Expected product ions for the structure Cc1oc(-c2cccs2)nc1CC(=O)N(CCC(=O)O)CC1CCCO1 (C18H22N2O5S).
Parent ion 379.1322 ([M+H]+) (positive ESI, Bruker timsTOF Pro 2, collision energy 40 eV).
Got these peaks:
Tall: 114.092; 178.033. Medium: 85.066; 110.007; 174.113; 206.028; 224.040; 307.112. Short: 70.067; 96.082; 110.991; 156.103; 205.045; 223.054.
CCS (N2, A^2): 185.2
